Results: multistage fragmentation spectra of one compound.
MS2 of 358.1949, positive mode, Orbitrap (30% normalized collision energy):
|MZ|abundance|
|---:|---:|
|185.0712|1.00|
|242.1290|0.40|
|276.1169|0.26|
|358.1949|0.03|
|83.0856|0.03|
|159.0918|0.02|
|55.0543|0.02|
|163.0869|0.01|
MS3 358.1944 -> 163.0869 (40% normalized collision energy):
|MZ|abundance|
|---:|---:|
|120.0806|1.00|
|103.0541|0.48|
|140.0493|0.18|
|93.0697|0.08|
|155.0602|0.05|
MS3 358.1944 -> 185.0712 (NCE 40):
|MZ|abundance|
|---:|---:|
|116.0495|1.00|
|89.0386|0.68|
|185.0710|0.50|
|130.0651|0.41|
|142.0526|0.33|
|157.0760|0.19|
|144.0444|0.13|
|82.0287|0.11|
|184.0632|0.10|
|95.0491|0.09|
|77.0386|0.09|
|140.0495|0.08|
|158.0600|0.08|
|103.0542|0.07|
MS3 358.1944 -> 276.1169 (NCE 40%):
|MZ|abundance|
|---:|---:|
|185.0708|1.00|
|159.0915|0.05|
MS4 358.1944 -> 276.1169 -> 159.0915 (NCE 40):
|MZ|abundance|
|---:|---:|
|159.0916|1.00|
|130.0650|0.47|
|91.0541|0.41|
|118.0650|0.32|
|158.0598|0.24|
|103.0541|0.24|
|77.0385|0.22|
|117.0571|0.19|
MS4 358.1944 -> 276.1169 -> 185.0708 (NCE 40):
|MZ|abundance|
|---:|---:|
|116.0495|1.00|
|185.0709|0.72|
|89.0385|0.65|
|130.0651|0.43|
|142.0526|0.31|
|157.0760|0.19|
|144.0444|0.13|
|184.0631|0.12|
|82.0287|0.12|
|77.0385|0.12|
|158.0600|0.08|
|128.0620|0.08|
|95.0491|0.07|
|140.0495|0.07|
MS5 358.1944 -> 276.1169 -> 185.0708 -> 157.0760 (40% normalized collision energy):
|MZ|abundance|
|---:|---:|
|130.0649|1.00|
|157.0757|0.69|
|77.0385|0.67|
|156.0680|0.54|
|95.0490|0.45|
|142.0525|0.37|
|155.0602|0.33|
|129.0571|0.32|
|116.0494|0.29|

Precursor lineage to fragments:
C20H28N3OS+ -(C9H19NS)-> C11H9N2O+
C20H28N3OS+ -(C6H10)-> C14H18N3OS+ -(C4H7NOS)-> C10H11N2+
C20H28N3OS+ -(C6H10)-> C14H18N3OS+ -(C3H9NS)-> C11H9N2O+ -(CO)-> C10H9N2+
Question: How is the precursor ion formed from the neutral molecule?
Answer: [M+H]+
Question: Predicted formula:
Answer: C20H27N3OS
Question: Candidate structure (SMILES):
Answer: Cc1cc(C(=O)NCCCSC2CCCCC2)n(-c2ccccc2)n1
Question: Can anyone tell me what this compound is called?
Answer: N-[3-(CYCLOHEXYLSULFANYL)PROPYL]-3-METHYL-1-PHENYL-1H-PYRAZOLE-5-CARBOXAMIDE
